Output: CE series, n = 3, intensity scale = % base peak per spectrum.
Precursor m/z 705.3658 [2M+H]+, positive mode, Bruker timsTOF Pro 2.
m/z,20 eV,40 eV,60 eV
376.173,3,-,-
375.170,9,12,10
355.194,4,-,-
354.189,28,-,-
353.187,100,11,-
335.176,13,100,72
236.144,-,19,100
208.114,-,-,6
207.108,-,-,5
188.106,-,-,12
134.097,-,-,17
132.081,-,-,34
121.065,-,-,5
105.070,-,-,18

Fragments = 353.187 C21H25N2O3+; 335.176 C21H23N2O2+; 188.106 C12H14NO+; 134.097 C9H12N+; 132.081 C9H10N+; 105.070 C8H9+
Formula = C21H24N2O3
Smiles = CCc1ccccc1N1CC(C(=O)NCc2cccc(CO)c2)CC1=O
